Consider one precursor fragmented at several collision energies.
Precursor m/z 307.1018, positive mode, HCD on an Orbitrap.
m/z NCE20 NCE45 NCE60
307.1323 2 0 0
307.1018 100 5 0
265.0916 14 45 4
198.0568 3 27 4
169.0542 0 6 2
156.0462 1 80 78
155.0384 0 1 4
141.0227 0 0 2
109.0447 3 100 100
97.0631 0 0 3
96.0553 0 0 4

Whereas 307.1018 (C14H16FN4OS+) is the most intense fragment under gentle conditions, 109.0447 (C7H6F+) prevails under harsh ones.
What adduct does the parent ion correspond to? [M+H]+. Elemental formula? C14H15FN4OS. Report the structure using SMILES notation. CC(=O)N1CCCn2c(SCc3ccc(F)cc3)nnc21.
